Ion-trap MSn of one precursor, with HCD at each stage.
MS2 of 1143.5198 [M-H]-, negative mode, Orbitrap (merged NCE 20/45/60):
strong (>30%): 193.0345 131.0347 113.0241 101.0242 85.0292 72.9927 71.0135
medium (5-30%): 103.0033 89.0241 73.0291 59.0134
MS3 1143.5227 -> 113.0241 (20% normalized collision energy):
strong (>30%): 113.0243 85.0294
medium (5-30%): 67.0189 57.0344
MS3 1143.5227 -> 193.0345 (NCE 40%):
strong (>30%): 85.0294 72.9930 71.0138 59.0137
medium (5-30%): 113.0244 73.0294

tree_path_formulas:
C55H83O25- -(C50H78O22)-> C5H5O3-
C55H83O25- -(C49H74O18)-> C6H9O7-
1. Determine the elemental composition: C55H84O25
2. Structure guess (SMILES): CC(=O)OC1C(C)OC(OC(=O)C23CCC(C)(C)CC2C2=CCC4C5(C)CC(O)C(OC6OC(C(=O)O)C(O)C(O)C6O)C(C)(C(=O)O)C5CCC4(C)C2(C)CC3)C(OC2OC(C)C(O)C(O)C2O)C1OC1OCC(O)(CO)C1O
